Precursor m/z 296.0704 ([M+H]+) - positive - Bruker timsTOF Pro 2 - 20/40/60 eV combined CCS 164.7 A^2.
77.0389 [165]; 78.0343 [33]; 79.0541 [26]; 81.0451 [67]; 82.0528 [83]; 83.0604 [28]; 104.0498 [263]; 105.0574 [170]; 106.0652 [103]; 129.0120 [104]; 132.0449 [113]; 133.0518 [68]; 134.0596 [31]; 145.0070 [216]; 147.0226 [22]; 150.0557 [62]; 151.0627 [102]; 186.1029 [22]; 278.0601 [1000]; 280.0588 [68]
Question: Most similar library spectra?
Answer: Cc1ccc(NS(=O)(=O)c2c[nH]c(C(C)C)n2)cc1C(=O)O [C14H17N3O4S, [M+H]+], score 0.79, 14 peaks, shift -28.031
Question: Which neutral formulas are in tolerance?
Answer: C12H13N3O4S (+1.5 ppm), C7H8F3N7O3 (-3.2 ppm), C17H10FNO3 (-4.6 ppm), C13H14FN3S2 (+6.1 ppm), C11H16F2NO2PS (+8.1 ppm); 52 CHNOPSFCl formulas within 10 ppm
Question: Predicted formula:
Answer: C12H13N3O4S
Question: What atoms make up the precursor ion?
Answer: C12H14N3O4S+
Question: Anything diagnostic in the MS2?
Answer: 77.0389 = phenyl
Question: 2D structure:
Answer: Cc1ccc(NS(=O)(=O)c2cnn(C)c2)cc1C(=O)O
